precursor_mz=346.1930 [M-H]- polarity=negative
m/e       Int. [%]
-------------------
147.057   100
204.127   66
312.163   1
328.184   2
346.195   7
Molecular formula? C22H25N3O. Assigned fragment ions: 204.127 C12H16N2O-, 147.057 C8H7N2O-. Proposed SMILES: Cc1ccc(NCc2cnc3ccccc3c2)cc1NC(=O)C(C)(C)C. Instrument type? Bruker timsTOF Pro 2. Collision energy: 40 eV. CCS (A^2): 187.8.
